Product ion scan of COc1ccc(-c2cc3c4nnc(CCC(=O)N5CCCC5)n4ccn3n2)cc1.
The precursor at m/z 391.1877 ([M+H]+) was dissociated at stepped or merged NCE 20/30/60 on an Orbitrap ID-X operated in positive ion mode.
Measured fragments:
W [<5%]: [277.0964]
M [5-30%]: [292.1196 [C16H14N5O+]]
S [>30%]: [278.1039 [C15H12N5O+] 320.1141 [C17H14N5O2+] 391.1875 [C21H23N6O2+]]
